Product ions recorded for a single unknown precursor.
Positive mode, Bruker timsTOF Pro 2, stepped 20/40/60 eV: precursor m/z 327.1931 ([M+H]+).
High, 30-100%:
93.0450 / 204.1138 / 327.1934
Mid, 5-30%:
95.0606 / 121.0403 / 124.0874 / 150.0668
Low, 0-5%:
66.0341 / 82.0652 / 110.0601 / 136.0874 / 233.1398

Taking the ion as [M+H]+, the neutral mass is 327.1931 - 1.0073 = 326.1858 Da.
Of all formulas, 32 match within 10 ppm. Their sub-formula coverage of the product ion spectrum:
C17H22N6O +1.0 ppm, 100%
C14H23FN6O2 -2.5 ppm, 100%
C15H27N4O2P -4.1 ppm, 100%
C16H26N2O5 +5.1 ppm, 100%
Equally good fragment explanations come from C17H22N6O and C16H26N2O5. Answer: C17H22N6O, with +1.0 ppm error and RDBE 10.
Assign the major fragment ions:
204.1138 C11H14N3O+, loss of C6H9N3
150.0668 C7H8N3O+, loss of C10H15N3
124.0874 C6H10N3+, loss of C11H13N3O
121.0403 C6H5N2O+, loss of C11H18N4
110.0601 C6H8NO+, loss of C11H15N5
95.0606 C5H7N2+, loss of C12H16N4O
93.0450 C5H5N2+, loss of C12H18N4O
Bond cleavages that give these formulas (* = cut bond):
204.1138 *C1CCN(C(=O)c2ccnc(C)n2)CC1
124.0874 *N(C)c1ccc(C)nn1
121.0403 *C(=O)c1ccnc(C)n1
110.0601 *C(=O)N1CCC(*)CC1
Candidate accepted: Cc1ccc(N(C)C2CCN(C(=O)c3ccnc(C)n3)CC2)nn1, C17H22N6O.
